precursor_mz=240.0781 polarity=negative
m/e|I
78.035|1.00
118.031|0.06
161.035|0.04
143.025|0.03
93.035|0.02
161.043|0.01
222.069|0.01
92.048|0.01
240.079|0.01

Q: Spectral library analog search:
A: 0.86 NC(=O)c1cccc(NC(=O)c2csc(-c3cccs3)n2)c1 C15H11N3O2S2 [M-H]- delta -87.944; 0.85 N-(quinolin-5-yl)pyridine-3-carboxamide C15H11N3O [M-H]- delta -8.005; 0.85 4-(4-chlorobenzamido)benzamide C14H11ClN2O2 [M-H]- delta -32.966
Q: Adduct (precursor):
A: [M-H]-
Q: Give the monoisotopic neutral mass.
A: 241.0851
Q: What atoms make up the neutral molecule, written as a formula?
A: C13H11N3O2
Q: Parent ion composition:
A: C13H10N3O2-
Q: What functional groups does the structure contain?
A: amide, benzene ring, pyridine
Q: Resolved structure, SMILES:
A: NC(=O)c1ccc(NC(=O)c2ccncc2)cc1
Q: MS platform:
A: Bruker timsTOF Pro 2
Q: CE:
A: 40 eV
Q: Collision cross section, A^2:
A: 154.5
